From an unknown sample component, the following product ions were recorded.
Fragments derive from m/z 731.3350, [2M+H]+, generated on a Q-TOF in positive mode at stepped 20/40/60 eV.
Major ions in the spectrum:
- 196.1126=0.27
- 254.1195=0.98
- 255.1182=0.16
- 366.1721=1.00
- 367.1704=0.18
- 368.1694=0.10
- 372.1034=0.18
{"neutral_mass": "365.1627", "precursor_ion": "C44H47N2O8+", "fragments": "366.1721 C22H24NO4+, 254.1195 C16H16NO2+, 196.1126 C14H14N+", "formula": "C22H23NO4", "rdbe": "12", "groups": "ester, amide, alcohol, benzene ring", "smiles": "O=C(COC(=O)C1(O)CCCC1)N1c2ccccc2CCc2ccccc21"}
